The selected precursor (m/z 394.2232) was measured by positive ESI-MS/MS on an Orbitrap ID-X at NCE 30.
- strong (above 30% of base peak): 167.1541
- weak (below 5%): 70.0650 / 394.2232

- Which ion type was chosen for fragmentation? [M+H]+
- What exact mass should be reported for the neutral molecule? 393.2165
- what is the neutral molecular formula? C22H27N5O2
- Peak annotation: 167.1541 C10H19N2+
- Give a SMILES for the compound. c1(CN2CCN(C3CCCC3)CC2)nnc(-c2c(-c3ccccc3)noc2C)o1
